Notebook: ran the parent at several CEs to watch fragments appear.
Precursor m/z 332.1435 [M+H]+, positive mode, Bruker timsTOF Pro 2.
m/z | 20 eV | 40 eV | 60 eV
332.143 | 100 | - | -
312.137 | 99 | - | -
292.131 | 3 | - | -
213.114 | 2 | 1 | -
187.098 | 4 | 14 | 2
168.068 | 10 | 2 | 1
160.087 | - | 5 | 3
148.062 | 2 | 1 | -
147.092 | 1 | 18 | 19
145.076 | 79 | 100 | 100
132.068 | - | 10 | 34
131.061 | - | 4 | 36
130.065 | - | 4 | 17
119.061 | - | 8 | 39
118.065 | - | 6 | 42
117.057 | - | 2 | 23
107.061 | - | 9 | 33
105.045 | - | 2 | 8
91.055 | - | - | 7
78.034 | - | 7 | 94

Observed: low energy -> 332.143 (C15H16F2N7+) base peak; high energy -> 145.076 (C9H9N2+) base peak.
FRAGMENTS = 312.137 C15H15FN7+, 168.068 C6H7FN5+, 147.092 C9H11N2+, 145.076 C9H9N2+, 131.061 C8H7N2+, 130.065 C9H8N+, 119.061 C7H7N2+, 118.065 C8H8N+
FORMULA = C15H15F2N7
SMILES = FC(F)c1nnc2ccc(NC3CCN(c4ccccn4)C3)nn12
